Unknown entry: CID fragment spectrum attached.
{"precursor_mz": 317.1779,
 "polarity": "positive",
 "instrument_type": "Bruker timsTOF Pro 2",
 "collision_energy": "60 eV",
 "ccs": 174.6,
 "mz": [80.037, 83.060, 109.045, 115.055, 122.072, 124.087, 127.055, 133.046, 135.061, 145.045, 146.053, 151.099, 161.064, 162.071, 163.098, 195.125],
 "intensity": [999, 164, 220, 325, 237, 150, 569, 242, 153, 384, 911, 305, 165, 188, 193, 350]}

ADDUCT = [M+H]+
PRECURSOR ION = C17H22FN4O+
DIAGNOSTIC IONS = 109.045 = fluorobenzyl
FORMULA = C17H21FN4O
RDBE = 9
GROUPS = alcohol, aniline nitrogen, benzene ring, pyrrolidine, aryl fluoride
SMILES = CCc1nnc(N2CC(O)CC2c2cccc(F)c2)nc1CC
NAME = 1-(5,6-diethyl-1,2,4-triazin-3-yl)-5-(3-fluorophenyl)pyrrolidin-3-ol
